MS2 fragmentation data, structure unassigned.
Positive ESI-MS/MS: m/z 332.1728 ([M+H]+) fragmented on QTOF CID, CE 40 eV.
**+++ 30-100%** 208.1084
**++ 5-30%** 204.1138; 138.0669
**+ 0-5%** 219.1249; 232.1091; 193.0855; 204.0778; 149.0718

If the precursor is [M+H]+, then M = 332.1728 - 1.0073 = 331.1655 Da.
35 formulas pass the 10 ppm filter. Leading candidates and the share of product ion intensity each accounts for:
C13H22FN5O4 -0.2 ppm, 100%
C16H21N5O3 +3.3 ppm, 100%
C13H23ClFN7 -9.7 ppm, 100%
Coverage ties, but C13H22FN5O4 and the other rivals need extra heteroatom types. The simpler C16H21N5O3 is right (+3.3 ppm; RDBE 9).
Consistent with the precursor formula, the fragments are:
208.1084 C10H14N3O2+, loss of C6H8N2O
204.1138 C11H14N3O+, loss of C5H8N2O2
138.0669 C6H8N3O+, loss of C10H14N2O2
Annotated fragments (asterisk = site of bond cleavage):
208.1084 *C1(O)CCCN(c2cc(OC)ncn2)C1
Correct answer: COc1cc(N2CCCC(O)(Cc3nc(C4CC4)no3)C2)ncn1 with formula C16H21N5O3
